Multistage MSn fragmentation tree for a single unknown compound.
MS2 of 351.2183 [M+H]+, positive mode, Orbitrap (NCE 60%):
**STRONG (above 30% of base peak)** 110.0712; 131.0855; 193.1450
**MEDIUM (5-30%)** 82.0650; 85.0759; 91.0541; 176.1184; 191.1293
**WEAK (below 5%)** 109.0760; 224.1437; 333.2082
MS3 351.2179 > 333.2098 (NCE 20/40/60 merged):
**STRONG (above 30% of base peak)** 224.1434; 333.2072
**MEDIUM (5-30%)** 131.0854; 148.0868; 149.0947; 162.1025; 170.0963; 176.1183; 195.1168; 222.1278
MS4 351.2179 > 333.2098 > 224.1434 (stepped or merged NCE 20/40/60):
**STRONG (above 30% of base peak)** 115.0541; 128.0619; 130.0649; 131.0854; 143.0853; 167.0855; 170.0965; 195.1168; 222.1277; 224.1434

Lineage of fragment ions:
C21H27N4O+ -(H2O)-> C21H25N4+ -(C5H7N3)-> C16H18N+
- Which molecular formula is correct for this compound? C21H26N4O
- Report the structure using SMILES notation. C1CCc2nnc(C3CCN(C(=O)Cc4ccc5c(c4)CCC5)CC3)n21
